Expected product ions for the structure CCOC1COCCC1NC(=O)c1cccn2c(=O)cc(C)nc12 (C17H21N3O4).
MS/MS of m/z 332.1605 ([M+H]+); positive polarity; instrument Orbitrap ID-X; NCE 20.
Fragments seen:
DOMINANT (30-100%):
83.0490 [C5H7O+], 286.1191 [C15H16N3O3+], 332.1605 [C17H22N3O4+]
MINOR (0-5%):
85.0647 [C5H9O+], 186.0664 [C10H8N3O+], 204.0770 [C10H10N3O2+], 205.0610
